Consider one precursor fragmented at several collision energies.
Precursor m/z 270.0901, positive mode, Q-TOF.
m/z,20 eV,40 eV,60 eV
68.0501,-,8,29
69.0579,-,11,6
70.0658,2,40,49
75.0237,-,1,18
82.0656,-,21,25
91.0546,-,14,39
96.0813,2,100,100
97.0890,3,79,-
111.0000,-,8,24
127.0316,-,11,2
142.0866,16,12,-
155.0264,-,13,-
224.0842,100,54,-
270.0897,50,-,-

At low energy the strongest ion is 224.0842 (C12H15ClNO+), but at high energy 96.0813 (C6H10N+) outgrows it.
Question: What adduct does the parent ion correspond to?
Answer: [M+H]+
Question: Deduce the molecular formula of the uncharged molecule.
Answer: C13H16ClNO3
Question: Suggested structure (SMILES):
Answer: O=C(O)C1CCCN1CCOc1ccc(Cl)cc1
